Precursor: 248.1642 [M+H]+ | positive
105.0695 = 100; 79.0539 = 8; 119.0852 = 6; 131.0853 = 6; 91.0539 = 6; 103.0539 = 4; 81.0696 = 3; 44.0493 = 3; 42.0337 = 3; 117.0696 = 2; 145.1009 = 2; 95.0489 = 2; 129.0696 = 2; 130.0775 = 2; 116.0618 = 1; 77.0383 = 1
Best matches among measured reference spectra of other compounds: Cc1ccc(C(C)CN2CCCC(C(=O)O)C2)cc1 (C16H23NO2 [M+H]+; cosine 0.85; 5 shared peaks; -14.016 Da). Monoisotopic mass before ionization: 247.1572. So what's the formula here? C15H21NO2. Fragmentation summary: 131.0853 C10H11+, 119.0852 C9H11+, 105.0695 C8H9+, 91.0539 C7H7+, 79.0539 C6H7+. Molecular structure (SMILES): C(C(=O)O)N1CCCC(C)C1c1ccc(C)cc1. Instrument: Orbitrap ID-X. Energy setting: 60% (normalized).
